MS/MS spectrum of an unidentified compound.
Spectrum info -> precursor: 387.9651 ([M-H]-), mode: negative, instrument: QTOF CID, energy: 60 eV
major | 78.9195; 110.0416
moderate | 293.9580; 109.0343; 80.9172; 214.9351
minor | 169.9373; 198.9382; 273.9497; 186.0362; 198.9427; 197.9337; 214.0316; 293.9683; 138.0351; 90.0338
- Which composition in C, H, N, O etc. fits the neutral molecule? C14H13BrFNO4S
- SMILES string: COc1cc(S(=O)(=O)Nc2ccc(F)cc2)c(OC)cc1Br
- Putative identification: 4-bromo-N-(4-fluorophenyl)-2,5-dimethoxybenzene-1-sulfonamide
